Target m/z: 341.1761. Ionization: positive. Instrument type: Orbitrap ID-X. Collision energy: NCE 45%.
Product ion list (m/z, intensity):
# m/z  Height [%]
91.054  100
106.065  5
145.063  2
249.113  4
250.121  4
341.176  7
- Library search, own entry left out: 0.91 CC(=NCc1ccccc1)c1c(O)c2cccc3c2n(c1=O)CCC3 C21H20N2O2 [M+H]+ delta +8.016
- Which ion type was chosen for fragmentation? [M+H]+
- Formulas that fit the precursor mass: C22H20N4 (+0.1 ppm), C14H21F5N4 (+0.5 ppm), C14H24N6O2S (+2.0 ppm); 22 CHNOPSFCl formulas within 5 ppm
- What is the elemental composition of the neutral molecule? C22H20N4
- Main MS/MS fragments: 250.121 C15H14N4+; 249.113 C15H13N4+; 106.065 C7H8N+; 91.054 C7H7+
- Determine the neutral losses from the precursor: C7H8 (toluene) to 249.113
- Identified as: DBeQ
- Tentative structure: c1ccc(CNc2nc(NCc3ccccc3)c3ccccc3n2)cc1
